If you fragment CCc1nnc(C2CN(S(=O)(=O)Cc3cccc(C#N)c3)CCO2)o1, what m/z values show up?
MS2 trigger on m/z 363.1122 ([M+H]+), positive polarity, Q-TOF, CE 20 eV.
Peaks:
299.151 100
363.113 93 "C16H19N4O4S+"
214.098 45
116.050 43 "C8H6N+"
230.060 22
212.049 15
201.102 4
182.093 4 "C8H12N3O2+"
187.087 2
155.082 2 "C7H11N2O2+"
Collision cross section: 181.2
